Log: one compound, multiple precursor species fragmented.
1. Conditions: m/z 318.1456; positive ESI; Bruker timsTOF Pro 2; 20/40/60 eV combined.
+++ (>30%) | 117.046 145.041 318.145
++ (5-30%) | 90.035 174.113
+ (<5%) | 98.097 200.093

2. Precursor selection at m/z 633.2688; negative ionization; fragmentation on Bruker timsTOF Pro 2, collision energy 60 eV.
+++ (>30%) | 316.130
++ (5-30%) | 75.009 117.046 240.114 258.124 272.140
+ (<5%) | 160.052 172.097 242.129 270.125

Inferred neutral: 317.1383 from 318.1456 as [M+H]+, 317.1380 from 633.2688 as [2M-H]-
FORMULA	C16H19N3O4
FRAGMENTS	from the [2M-H]- precursor, 316.130 C16H18N3O4-, 272.140 C15H18N3O2-, 258.124 C14H16N3O2-, 240.114 C14H14N3O-, 75.009 C2H3O3-
SMILES	O=C(O)COCC1CCN(C(=O)c2cc3cccnc3[nH]2)CC1
